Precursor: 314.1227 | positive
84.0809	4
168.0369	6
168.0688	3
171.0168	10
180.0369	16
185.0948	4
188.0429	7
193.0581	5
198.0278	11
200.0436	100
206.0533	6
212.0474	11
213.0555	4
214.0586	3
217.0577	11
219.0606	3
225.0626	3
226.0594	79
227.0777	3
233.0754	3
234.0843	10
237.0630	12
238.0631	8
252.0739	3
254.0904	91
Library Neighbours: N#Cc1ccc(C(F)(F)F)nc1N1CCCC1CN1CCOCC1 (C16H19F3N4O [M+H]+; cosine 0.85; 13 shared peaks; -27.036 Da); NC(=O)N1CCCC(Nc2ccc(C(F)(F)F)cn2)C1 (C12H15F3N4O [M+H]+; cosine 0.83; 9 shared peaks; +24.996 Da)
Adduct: [M+H]+
Formula: C13H14F3N5O
Groups: nitrile; urea; pyridine; piperidine; trifluoromethyl
Smiles: N#Cc1ccc(C(F)(F)F)nc1NC1CCCN(C(N)=O)C1
Instrument: Bruker timsTOF Pro 2
Collision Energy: 40 eV
Ccs: 165.7
